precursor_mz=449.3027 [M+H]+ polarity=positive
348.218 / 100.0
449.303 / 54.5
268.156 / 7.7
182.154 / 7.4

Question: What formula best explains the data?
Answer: C26H36N6O
Question: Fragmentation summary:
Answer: 348.218 C21H26N5+, 268.156 C15H18N5+, 182.154 C11H20NO+
Question: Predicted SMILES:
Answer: CC(C)c1c2cc(-c3ccnc(NC4CCC(NC5CCOCC5)CC4)n3)ccc2nn1C
Question: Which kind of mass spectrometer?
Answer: Orbitrap ID-X
Question: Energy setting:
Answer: NCE 20%
